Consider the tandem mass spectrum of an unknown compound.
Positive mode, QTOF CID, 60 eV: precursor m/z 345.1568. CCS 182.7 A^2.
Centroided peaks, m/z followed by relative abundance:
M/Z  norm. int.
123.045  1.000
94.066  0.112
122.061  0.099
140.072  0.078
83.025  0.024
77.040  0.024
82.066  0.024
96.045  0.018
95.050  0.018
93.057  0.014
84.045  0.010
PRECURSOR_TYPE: [M+H]+. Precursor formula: C17H21N4O4+. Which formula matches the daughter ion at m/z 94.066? C6H8N+. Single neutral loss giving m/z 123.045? C10H14N4O2. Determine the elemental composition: C17H20N4O4. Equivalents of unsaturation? 10. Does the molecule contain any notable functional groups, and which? amide; lactam; furan. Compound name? 1-[1-(3,5-dimethylfuran-2-carbonyl)azetidin-3-yl]-4-(3-methyl-1,2,4-oxadiazol-5-yl)pyrrolidin-2-one. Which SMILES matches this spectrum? Cc1cc(C)c(C(=O)N2CC(N3CC(c4nc(C)no4)CC3=O)C2)o1.
